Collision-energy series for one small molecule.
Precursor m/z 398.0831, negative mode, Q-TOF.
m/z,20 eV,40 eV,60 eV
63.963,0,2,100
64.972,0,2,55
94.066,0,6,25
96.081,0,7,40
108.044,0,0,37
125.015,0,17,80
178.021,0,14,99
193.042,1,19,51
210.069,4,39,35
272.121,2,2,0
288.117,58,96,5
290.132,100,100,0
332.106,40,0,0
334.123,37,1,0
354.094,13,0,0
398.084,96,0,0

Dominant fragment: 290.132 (C17H21ClNO-) at low energy, 63.963 (O2S-) at high energy.
1. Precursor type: [M-H]-
2. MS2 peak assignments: 354.094 C17H21ClNO3S-; 334.123 C18H21ClNO3-; 332.106 C18H19ClNO3-; 290.132 C17H21ClNO-; 288.117 C17H19ClNO-; 210.069 C11H13ClNO-; 193.042 C11H10ClO-; 178.021 C5H8NO4S-
3. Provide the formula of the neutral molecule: C18H22ClNO5S
4. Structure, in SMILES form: CC(C)(Cc1cccc(Cl)c1)C(=O)N1CC2(C1)C(C(=O)O)CCS2(=O)=O
